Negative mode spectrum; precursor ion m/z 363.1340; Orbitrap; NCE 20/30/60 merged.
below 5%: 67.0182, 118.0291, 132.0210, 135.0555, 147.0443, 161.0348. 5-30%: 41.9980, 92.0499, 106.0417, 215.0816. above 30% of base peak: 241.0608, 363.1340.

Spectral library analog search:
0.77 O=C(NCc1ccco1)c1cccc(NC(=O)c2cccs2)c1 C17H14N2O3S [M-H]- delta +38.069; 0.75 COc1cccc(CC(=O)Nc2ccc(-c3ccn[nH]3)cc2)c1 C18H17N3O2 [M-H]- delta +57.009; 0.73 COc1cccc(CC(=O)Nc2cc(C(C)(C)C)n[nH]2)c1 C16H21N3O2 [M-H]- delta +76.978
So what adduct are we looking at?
[M-H]-
What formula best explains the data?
C21H20N2O4
Assigned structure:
COc1ccc(CC(=O)Nc2cccc(C(=O)NCc3ccco3)c2)cc1
